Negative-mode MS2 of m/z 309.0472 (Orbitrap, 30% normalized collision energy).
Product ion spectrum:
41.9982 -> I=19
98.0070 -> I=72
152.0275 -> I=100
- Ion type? [M-H]-
- Assigned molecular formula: C14H15ClN2O2S
- Which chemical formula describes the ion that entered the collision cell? C14H14ClN2O2S-
- Assign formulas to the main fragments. 152.0275 C8H7ClN-; 98.0070 C4H4NS-; 41.9982 CNO-
- Do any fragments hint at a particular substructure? 41.9982 = cyanate
- Resolved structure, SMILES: COC(CNC(=O)Nc1cccs1)c1ccccc1Cl
